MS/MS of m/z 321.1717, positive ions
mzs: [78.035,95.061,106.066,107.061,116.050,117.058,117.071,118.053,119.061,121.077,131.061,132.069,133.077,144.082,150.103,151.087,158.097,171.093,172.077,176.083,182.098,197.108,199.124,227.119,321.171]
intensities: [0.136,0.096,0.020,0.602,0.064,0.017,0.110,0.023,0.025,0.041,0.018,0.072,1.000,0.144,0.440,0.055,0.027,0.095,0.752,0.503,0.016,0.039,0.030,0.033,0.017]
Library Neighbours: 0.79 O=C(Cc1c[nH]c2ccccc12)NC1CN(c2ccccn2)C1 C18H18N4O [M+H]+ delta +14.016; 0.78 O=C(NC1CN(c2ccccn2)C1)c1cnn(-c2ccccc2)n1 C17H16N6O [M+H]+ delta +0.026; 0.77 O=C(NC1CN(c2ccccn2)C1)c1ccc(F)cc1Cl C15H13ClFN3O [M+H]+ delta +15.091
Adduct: [M+H]+
Candidate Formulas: C19H20N4O (+2.2 ppm), C8H23ClF2N8O (-2.2 ppm), C15H25FO6 (+2.8 ppm), C13H25ClN4O3 (+9.1 ppm); 30 CHNOPSFCl formulas within 10 ppm
Formula: C19H20N4O
Groups: amide, benzene ring, pyridine, indole
Smiles: CCc1cccc2[nH]c(C(=O)NC3CN(c4ccccn4)C3)cc12
Instrument: Bruker timsTOF Pro 2
Collision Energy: 40 eV
Ccs: 187.4
